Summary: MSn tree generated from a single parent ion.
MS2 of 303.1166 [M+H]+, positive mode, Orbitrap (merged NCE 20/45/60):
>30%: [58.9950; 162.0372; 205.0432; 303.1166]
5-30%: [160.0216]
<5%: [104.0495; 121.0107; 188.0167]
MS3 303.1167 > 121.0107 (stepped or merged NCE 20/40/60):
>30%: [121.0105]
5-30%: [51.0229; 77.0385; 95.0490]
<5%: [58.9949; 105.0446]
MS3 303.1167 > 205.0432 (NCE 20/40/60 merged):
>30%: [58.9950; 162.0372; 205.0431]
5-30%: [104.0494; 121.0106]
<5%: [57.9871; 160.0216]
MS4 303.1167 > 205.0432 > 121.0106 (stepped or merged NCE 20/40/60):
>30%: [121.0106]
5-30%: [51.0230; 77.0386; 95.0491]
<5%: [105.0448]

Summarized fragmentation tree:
C16H19N2O2S+ -(C6H10O)-> C10H9N2OS+
formula: C16H18N2O2S
smiles: CC1(NC(=O)c2cnc(-c3ccccc3)s2)CCOCC1
